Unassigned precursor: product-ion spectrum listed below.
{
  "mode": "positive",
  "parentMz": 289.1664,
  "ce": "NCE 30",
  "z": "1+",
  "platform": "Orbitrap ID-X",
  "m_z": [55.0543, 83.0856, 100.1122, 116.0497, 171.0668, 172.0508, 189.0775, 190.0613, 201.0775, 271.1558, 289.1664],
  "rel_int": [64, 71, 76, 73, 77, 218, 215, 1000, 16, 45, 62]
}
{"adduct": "[M+H]+", "formula": "C15H20N4O2", "smiles": "c1(-c2ccccn2)cc(C(=O)NC(CO)C(C)CC)[nH]n1"}
